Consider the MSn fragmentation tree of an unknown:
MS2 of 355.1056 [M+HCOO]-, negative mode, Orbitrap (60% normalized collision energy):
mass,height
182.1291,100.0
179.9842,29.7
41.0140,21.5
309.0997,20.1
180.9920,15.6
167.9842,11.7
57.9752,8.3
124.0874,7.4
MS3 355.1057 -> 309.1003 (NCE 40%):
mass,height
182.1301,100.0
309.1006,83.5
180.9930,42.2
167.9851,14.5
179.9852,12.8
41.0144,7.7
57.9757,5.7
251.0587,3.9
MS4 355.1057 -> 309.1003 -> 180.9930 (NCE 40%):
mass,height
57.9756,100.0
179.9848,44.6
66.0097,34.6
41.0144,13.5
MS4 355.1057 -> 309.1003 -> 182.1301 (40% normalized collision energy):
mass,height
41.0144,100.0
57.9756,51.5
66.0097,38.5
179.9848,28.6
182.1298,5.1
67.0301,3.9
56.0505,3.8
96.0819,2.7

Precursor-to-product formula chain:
C12H18F3N4O3S- -(CH2O2)-> C11H16F3N4OS-
{"formula": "C11H17F3N4OS", "smiles": "CC1(C)CN(CCNc2nc(C(F)(F)F)ns2)CCO1"}
